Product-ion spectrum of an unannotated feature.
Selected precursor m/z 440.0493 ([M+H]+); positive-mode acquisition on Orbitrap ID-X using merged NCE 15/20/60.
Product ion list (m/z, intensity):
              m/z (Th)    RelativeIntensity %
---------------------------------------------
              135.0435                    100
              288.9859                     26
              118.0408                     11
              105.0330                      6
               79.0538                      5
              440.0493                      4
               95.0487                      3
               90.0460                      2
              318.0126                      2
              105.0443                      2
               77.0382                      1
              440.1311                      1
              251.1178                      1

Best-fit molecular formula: C22H18BrNO4
Structural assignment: O=C(NCc1ccc2c(c1)OCO2)c1ccc(COc2ccc(Br)cc2)cc1
